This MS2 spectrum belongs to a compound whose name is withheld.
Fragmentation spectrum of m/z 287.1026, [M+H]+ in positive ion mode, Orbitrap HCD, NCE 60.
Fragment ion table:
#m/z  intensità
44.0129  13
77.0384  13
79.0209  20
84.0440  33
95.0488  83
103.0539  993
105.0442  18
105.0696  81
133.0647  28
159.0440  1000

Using [M+H]+, the arithmetic 287.1026 - 1.0073 gives 286.0953 Da for M.
Considering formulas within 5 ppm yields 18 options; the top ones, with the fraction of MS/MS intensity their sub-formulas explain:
C15H14N2O4 -0.1 ppm, 99%
C7H16ClFN6O3 -1.1 ppm, 94%
C8H14N8O2S -2.5 ppm, 99%
C9H15N6O3P +3.5 ppm, 99%
Candidate C15H14N2O4 preferred (-0.1 ppm, RDBE 10); candidates such as C8H14N8O2S achieve the same coverage only with more heteroatom kinds.
Breaking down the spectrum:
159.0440 C10H7O2+, loss of C5H8N2O2
105.0696 C8H9+, loss of C7H6N2O4
103.0539 C8H7+, loss of C7H8N2O4
84.0440 C4H6NO+, loss of C11H9NO3
These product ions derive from Cc1ccc2oc(C(=O)NC3CCC(=O)NC3=O)cc2c1, molecular formula C15H14N2O4.
